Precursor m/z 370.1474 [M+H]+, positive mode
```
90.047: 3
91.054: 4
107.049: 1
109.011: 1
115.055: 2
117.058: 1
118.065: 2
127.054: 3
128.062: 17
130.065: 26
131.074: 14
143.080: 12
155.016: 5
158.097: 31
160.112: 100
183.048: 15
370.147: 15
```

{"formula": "C21H23NO3S", "precursor_ion": "C21H24NO3S+", "smiles": "c1ccc2c(c1)CN(C(=O)Cc1cccc(S(=O)(=O)CC)c1)CC21CC1", "instrument": "Bruker timsTOF Pro 2", "collision_energy": "stepped 20/40/60 eV", "ccs": "192.9"}
